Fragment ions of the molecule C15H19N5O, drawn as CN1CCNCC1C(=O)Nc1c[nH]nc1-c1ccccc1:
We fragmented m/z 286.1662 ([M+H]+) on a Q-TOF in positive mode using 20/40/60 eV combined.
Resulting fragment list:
70.0652=16 <C4H8N+>|84.0683=5 <C4H8N2+>|99.0922=100 <C5H11N2+>|125.0714=11 <C6H9N2O+>|222.1604=4|286.1666=19 <C15H20N5O+>
